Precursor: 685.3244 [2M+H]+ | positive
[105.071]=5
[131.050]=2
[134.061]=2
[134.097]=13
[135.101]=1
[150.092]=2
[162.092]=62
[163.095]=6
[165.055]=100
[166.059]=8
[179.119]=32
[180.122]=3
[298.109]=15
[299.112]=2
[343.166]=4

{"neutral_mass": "342.1580", "formula": "C19H22N2O4", "precursor_ion": "C38H45N4O8+", "smiles": "COc1cc(C)cc(C(=O)NCc2ccc(C(=O)N(C)C)cc2)c1O", "instrument": "Bruker timsTOF Pro 2", "collision_energy": "60 eV", "ccs": "251.5"}
